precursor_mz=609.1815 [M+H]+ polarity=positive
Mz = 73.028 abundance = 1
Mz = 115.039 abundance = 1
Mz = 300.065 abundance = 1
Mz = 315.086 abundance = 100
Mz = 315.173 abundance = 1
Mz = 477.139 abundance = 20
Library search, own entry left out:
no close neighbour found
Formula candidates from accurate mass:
C28H32O15 (+0.2 ppm), C16H34F5N8O5PS2 (-1.5 ppm), C18H29F4N8O9P (+1.8 ppm), C20H39Cl2N6O7PS (+4.4 ppm); 467 CHNOPSFCl formulas within 5 ppm
Molecular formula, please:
C28H32O15
Q: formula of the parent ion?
C28H33O15+
Anyone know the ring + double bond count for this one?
13
Is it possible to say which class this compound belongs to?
Phenylpropanoids and polyketides / Isoflavonoids
NP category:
Shikimates and Phenylpropanoids; Isoflavonoids
Predicted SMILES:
COc1ccc(-c2coc3cc(OC4OC(COC5OCC(O)C(O)C5O)C(O)C(O)C4O)c(OC)c(O)c3c2=O)cc1
Title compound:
Kakkalide
Most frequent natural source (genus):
Pueraria
Instrument:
Orbitrap ID-X
Energy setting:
NCE 15
